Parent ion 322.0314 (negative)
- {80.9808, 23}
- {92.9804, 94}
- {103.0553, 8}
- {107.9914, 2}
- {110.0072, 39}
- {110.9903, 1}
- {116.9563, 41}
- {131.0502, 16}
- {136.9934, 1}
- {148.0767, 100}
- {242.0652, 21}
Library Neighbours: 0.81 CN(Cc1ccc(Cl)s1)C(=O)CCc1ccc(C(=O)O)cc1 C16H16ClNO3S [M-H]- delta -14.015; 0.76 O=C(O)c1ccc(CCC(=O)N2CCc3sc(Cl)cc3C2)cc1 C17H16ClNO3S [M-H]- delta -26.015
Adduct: [M-H]-
Formula: C15H14ClNO3S
Fragments: 148.0767 C9H10NO-; 116.9563 C4H2ClS-; 110.0072 C5H4NS-; 92.9804 C5HS-; 80.9808 C4HS-
Groups: carboxylic acid, amide, benzene ring, thiophene, aryl chloride
Smiles: O=C(CCc1ccccc1C(=O)O)NCc1ccc(Cl)s1
Name: 2-(2-{[(5-chlorothiophen-2-yl)methyl]carbamoyl}ethyl)benzoic acid
Instrument: Bruker timsTOF Pro 2
Collision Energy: 40 eV
Ccs: 172.4
